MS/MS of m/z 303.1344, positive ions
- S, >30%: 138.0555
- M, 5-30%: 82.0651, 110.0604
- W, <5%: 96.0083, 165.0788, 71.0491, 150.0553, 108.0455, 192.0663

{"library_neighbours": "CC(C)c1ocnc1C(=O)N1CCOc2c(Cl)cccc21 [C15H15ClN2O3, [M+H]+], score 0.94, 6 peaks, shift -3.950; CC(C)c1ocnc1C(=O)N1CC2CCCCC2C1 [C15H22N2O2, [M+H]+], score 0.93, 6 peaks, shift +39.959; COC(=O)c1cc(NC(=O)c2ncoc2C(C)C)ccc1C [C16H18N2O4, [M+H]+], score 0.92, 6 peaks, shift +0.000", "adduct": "[M+H]+", "neutral_mass": "302.1267", "formula": "C16H18N2O4", "smiles": "COc1ccc2c(c1)N(C(=O)c1ncoc1C(C)C)CCO2", "instrument": "Bruker timsTOF Pro 2", "collision_energy": "40 eV", "ccs": "163.2"}
